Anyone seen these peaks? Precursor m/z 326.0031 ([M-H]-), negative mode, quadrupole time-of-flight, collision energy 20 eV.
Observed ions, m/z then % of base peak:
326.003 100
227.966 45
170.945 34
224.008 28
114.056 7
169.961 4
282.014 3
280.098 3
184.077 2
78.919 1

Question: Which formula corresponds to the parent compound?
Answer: C13H14BrNO4
Question: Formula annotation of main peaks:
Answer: 227.966 C8H7BrNO2-, 224.008 C10H11BrN-, 170.945 C6H4BrO-
Question: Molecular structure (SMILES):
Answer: O=C(O)C1CCN(C(=O)COc2cccc(Br)c2)C1
